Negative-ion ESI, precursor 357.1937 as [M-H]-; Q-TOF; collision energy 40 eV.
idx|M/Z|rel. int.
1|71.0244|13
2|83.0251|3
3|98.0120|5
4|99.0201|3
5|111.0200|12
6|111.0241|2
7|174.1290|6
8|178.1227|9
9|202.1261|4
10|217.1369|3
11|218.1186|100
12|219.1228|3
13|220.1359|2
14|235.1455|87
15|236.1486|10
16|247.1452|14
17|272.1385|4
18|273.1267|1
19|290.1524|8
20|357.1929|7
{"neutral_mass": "358.2005", "formula": "C19H26N4O3", "groups": "amide", "smiles": "O=C(CNC(=O)C12CC3CC(CC(C3)C1)C2)NCc1nc(C2CC2)no1"}
